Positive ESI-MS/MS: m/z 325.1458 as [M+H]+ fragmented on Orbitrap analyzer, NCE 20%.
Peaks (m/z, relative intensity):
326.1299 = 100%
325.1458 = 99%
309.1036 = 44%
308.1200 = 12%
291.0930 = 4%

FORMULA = C18H17FN4O
SMILES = NC(=O)c1cccc2[nH]c(-c3ccc(C4CCCN4)cc3F)nc12
